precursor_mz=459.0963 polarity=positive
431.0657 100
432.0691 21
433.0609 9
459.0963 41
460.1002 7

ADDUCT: [M+Na]+
NEUTRAL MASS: 436.1069
FORMULA: C20H22Cl2N4O3
SMILES: O=C(Cn1ccc(NC(=O)C2(c3ccc(Cl)c(Cl)c3)CCC2)n1)N1CCOCC1
INSTRUMENT: Bruker timsTOF Pro 2
COLLISION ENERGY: 40 eV
CCS: 255.0
